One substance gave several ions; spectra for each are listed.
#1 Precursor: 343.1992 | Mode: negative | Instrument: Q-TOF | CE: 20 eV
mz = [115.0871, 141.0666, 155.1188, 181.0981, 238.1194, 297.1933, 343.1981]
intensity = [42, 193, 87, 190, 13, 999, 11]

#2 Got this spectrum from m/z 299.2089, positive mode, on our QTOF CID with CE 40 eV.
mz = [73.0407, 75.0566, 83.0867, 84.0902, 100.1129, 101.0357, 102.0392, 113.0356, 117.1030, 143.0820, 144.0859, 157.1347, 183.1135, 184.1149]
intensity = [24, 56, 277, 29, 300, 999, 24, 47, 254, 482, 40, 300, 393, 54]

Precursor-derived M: 298.2010 from 343.1992 as [M+HCOO]-, 298.2016 from 299.2089 as [M+H]+.
Formula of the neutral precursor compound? C14H26N4O3
Key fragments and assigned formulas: from the [M+HCOO]- precursor, 297.1933 C14H25N4O3-, 181.0981 C9H13N2O2-, 155.1188 C8H15N2O-, 141.0666 C6H9N2O2-, 115.0871 C5H11N2O-
Structural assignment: CC(C)NC(=O)CNC(=O)NCC(=O)NC1CCCCC1
